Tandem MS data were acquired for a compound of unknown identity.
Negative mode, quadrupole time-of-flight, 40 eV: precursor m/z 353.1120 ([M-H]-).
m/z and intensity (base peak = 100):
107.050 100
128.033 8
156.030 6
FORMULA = C17H17F3N2O3
NAME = N-[2-(3-methylphenoxy)ethyl]-2-[2-oxo-5-(trifluoromethyl)-1,2-dihydropyridin-1-yl]acetamide
SMILES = Cc1cccc(OCCNC(=O)Cn2cc(C(F)(F)F)ccc2=O)c1
